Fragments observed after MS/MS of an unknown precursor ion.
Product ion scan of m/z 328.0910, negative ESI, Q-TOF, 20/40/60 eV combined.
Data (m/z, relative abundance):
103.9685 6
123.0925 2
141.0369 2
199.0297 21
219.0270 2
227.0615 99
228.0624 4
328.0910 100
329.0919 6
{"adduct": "[M-H]-", "formula": "C12H19N5O2S2", "smiles": "CCn1nc(C)c(S(=O)(=O)Nc2nnc(C(C)C)s2)c1C"}
